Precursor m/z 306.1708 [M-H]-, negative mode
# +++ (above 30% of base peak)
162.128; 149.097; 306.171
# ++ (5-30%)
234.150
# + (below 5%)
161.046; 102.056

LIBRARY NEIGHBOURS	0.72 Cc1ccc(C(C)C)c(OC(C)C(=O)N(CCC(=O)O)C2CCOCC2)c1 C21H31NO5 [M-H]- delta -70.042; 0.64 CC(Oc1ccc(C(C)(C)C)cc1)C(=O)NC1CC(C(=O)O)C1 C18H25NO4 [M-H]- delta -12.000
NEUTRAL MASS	307.1784
CANDIDATE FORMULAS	C15H27F2NOS (-0.2 ppm), C17H25NO4 (-0.9 ppm), C10H25N7O2S (-3.2 ppm), C18H26FNS (+3.5 ppm), C10H22F5N5 (-4.8 ppm); 9 CHNOPSFCl formulas within 5 ppm
FORMULA	C17H25NO4
SMILES	CC(Oc1cccc(C(C)(C)C)c1)C(=O)N(C)CCC(=O)O
INSTRUMENT	Orbitrap ID-X
COLLISION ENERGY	stepped or merged NCE 20/30/60
